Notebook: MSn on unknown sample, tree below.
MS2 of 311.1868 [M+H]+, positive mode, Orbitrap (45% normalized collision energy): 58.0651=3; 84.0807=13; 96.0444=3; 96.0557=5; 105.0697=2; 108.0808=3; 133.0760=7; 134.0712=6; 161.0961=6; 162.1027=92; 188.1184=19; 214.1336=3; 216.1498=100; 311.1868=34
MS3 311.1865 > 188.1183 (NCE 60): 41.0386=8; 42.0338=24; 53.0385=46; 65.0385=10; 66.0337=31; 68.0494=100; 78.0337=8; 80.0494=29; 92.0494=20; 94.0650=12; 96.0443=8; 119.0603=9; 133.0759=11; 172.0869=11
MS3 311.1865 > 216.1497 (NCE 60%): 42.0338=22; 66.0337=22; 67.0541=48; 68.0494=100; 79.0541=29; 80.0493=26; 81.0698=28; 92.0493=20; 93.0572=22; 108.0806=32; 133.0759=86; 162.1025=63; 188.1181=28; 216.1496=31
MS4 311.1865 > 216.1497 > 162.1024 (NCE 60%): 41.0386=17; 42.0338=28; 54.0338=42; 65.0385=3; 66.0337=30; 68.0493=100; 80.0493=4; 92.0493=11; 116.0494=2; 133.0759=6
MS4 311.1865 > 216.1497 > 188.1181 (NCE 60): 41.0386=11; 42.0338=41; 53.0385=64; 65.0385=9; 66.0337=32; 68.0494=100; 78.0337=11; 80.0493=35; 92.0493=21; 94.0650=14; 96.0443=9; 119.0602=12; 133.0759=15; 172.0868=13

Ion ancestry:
C18H23N4O+ -(C7H9NO)-> C11H14N3+
C18H23N4O+ -(C5H5NO)-> C13H18N3+ -(C4H6)-> C9H12N3+
C18H23N4O+ -(C5H5NO)-> C13H18N3+ -(C2H4)-> C11H14N3+
What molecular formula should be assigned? C18H22N4O. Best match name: 2-cyclopropyl-4-methyl-6-{3-[(pyridin-2-yloxy)methyl]pyrrolidin-1-yl}pyrimidine. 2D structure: Cc1cc(N2CCC(COc3ccccn3)C2)nc(C2CC2)n1.
